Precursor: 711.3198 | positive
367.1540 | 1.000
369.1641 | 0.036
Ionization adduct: [2M+Na]+
Best-fit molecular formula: C18H21FN4O2
Instrument: Bruker timsTOF Pro 2
Collision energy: 20 eV
Collision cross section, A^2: 283.7
